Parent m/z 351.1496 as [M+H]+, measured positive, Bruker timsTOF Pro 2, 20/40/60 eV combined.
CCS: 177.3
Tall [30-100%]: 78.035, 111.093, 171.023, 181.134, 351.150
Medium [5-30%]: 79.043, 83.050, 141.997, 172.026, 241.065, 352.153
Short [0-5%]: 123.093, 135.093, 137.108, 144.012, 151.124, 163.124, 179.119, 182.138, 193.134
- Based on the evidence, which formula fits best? C16H22N4O3S
- Structure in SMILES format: Cc1nn(C)c(C)c1C1OCCC1CNS(=O)(=O)c1cccnc1
